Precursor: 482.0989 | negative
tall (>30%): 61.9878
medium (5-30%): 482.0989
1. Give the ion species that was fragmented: [M+Cl]-
2. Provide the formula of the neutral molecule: C21H25N3O4S2
3. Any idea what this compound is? 5-{[4-(2,3-DIHYDRO-1H-INDOLE-1-CARBONYL)PIPERIDIN-1-YL]SULFONYL}-N,N-DIMETHYLTHIOPHENE-3-CARBOXAMIDE
4. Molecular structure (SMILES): CN(C)C(=O)c1csc(S(=O)(=O)N2CCC(C(=O)N3CCc4ccccc43)CC2)c1
5. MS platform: Orbitrap ID-X
6. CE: NCE 15%
